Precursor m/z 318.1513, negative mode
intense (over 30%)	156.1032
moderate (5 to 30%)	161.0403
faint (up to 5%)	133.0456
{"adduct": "[M-H]-", "neutral_mass": "319.1584", "formula": "C18H22FNO3", "fragments": "161.0403 C10H6FO-; 156.1032 C8H14NO2-", "smiles": "O=C(O)CCC1CCCN(C(=O)CC=Cc2ccc(F)cc2)C1", "name": "3-{1-[4-(4-fluorophenyl)but-3-enoyl]piperidin-3-yl}propanoic acid", "instrument": "Bruker timsTOF Pro 2", "collision_energy": "40 eV", "ccs": "187.7"}
